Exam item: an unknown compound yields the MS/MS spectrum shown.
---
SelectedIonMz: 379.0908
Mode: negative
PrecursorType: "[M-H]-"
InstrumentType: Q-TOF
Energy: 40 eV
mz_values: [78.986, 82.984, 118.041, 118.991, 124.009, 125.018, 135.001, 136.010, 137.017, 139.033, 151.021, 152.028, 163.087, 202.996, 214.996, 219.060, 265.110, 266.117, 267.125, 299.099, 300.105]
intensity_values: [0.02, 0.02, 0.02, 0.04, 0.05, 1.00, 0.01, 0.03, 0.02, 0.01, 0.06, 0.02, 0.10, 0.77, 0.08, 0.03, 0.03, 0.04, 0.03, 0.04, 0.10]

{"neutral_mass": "380.0977", "precursor_ion": "C16H19N4O3S2-", "fragments": "300.105 C15H16N4OS-, 163.087 C9H11N2O-, 125.018 C5H5N2S-", "formula": "C16H20N4O3S2", "rdbe": "9", "groups": "amide, aniline nitrogen, sulfonamide, benzene ring, thiazole", "smiles": "O=S(C)(=O)Nc1nc2c(s1)CN(C(=O)c1cccc(N(C)C)c1)CC2"}
